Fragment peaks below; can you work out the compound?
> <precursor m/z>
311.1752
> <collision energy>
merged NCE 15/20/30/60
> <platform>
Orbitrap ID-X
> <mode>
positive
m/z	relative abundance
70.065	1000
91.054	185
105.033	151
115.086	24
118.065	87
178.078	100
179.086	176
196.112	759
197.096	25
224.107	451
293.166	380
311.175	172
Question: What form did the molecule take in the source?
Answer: [M+H]+
Question: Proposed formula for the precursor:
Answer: C19H23N2O2+
Question: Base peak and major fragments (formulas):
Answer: 224.107 C15H14NO+; 196.112 C14H14N+; 70.065 C4H8N+
Question: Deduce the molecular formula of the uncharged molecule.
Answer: C19H22N2O2
Question: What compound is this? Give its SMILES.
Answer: C1CNC(C(=O)NC(c2ccccc2)C(O)c2ccccc2)C1
